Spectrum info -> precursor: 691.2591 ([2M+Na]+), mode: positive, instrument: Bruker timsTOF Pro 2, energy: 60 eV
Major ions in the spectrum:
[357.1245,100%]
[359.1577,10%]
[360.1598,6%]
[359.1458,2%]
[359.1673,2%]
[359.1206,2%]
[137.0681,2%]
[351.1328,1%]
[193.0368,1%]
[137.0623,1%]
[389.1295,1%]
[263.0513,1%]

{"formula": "C17H22N2O3S", "precursor_ion": "C34H44N4NaO6S2+", "fragments": "357.1245 C17H22N2NaO3S+", "rdbe": "8", "name": "N-[(4-ethoxy-3-methoxyphenyl)methyl]-N,2,5-trimethyl-1,3-thiazole-4-carboxamide", "smiles": "CCOc1ccc(CN(C)C(=O)c2nc(C)sc2C)cc1OC"}
